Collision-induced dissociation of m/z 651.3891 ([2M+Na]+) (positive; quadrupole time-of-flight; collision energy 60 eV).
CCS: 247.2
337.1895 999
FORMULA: C19H26N2O2
PRECURSOR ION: C38H52N4NaO4+
RDBE: 8
